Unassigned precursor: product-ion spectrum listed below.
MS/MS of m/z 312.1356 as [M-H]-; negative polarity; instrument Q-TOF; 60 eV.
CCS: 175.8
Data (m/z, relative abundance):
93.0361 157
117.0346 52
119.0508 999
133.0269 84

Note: [M-H]- assumed; M = 312.1356 + 1.0073 = 313.1429 Da.
Formula: C17H19N3O3, +0.8 ppm, RDBE 10 (one of 36 candidates at 10 ppm).
With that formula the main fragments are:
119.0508 C8H7O-, loss of C9H11N3O2
117.0346 C8H5O-, loss of C9H13N3O2
93.0361 C6H5O-, loss of C11H13N3O2
Structural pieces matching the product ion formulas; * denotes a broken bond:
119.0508 *C1COc2ccccc21
117.0346 *C1COc2ccccc21
93.0361 *Oc1ccccc1*
All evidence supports C17H19N3O3 with the connectivity Cn1cc(C2OCCC2NC(=O)C2COc3ccccc32)cn1.
